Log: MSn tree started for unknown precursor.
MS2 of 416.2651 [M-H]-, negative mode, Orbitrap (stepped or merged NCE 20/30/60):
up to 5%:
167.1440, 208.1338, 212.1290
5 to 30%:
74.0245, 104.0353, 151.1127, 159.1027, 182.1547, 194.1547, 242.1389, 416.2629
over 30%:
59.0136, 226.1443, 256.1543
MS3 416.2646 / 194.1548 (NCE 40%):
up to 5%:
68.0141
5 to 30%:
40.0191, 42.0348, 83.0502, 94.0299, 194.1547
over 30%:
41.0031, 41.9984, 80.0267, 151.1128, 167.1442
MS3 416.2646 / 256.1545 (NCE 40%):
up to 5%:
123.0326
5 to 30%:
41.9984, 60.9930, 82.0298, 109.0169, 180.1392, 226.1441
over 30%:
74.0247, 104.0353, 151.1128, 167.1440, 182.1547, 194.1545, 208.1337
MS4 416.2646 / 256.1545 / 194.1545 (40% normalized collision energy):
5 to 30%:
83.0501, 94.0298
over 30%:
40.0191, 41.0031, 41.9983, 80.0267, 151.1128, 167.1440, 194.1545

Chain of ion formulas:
C21H38NO7-, minus C9H18O6 gives C12H20NO-
C21H38NO7-, minus C8H16O3 gives C13H22NO4-, minus CH2O3 gives C12H20NO-
Formula:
C21H39NO7
Which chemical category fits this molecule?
Organic acids and derivatives > Carboxylic acids and derivatives > Amino acids, peptides, and analogues
Please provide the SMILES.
CC(C)CCCCC(CC(=O)NC(CO)C(=O)O)OC(=O)CC(O)CCC(C)C
